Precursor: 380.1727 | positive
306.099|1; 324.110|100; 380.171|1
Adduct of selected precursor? [M+H]+
Formula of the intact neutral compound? C20H21N5O3
Q: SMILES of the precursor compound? Cc1c(C(=O)Nc2cncc(C(=O)OC(C)(C)C)c2)cnn1-c1ccccn1
Which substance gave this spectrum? tert-butyl 5-[5-methyl-1-(pyridin-2-yl)-1H-pyrazole-4-amido]pyridine-3-carboxylate
Instrument: Bruker timsTOF Pro 2
CE: 20 eV
Collision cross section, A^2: 206.4
